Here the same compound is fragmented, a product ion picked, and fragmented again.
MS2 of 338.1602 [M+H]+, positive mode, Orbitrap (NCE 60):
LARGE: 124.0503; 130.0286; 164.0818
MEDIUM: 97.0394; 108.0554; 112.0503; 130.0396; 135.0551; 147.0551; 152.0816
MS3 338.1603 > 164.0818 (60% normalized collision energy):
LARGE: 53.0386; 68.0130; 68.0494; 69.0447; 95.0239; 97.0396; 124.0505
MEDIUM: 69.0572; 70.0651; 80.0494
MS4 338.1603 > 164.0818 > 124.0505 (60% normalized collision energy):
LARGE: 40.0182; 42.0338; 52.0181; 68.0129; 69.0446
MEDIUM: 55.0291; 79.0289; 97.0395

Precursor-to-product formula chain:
C18H20N5O2+ -(C10H10N2O)-> C8H10N3O+ -(C3H4)-> C5H6N3O+
Which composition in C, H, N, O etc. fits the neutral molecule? C18H19N5O2
Which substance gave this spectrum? 4-CYANO-N-[1-(3-ETHOXYPYRAZIN-2-YL)PYRROLIDIN-3-YL]BENZAMIDE
Please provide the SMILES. CCOc1nccnc1N1CCC(NC(=O)c2ccc(C#N)cc2)C1
